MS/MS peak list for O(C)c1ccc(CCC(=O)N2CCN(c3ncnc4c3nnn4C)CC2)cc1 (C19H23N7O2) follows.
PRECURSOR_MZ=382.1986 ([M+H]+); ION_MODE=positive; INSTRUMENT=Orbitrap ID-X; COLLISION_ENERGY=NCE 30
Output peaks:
m/z|RA [%]|annotation
121.0648|32|C8H9O+
177.0884|13|C7H9N6+
192.1244|3|
220.1307|100|C9H14N7+
382.1985|8|C19H24N7O2+
